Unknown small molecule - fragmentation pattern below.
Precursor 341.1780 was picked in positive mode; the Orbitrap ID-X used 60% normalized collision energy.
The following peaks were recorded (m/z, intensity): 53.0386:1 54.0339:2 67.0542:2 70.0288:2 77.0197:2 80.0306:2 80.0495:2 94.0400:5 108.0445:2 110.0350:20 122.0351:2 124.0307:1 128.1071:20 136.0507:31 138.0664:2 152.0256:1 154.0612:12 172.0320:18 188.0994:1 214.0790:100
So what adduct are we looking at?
[M+H]+
Enter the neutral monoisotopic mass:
340.1711
Calculated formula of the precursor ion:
C16H23F2N4O2+
m/z 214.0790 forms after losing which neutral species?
C7H13NO
Give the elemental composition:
C16H22F2N4O2
Equivalents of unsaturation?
7
Propose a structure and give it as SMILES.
C12CCCC1N(C(=O)c1cnn3c1NC(C)CC3C(F)F)CCO2
